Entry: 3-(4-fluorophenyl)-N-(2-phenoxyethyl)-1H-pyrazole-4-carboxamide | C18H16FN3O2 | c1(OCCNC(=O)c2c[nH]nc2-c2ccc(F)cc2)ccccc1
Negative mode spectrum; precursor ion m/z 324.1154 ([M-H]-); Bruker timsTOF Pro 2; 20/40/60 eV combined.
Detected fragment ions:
# M/Z, RA
93.0349, 16.0
161.0520, 4.3
172.0440, 7.2
173.0513, 2.4
186.0474, 49.5
200.0631, 39.0
230.0741, 100.0
324.1166, 20.0
CCS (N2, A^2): 181.8
